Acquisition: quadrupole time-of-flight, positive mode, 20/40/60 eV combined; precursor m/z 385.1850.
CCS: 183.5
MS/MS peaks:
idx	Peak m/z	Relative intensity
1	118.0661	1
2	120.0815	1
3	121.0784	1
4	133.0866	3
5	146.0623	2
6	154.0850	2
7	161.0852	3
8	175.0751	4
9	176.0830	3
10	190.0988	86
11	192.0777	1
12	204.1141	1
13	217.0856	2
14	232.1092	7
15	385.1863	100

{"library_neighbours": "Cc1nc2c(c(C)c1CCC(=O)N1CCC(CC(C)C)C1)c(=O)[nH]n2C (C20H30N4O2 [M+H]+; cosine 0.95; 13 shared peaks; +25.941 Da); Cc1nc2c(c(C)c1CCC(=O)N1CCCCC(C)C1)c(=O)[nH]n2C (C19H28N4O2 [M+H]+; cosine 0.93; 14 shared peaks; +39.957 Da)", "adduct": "[M+H]+", "candidate_formulas": "C18H23F3N4O2 (+1.1 ppm), C20H29FO4S (+1.7 ppm), C15H27ClF6N2 (+2.7 ppm); 81 CHNOPSFCl formulas within 10 ppm", "formula": "C18H23F3N4O2", "fragments": "232.1092 C12H14N3O2+", "smiles": "Cc1nc2c(c(C)c1CCC(=O)N1CCCC(C(F)(F)F)C1)c(=O)[nH]n2C"}
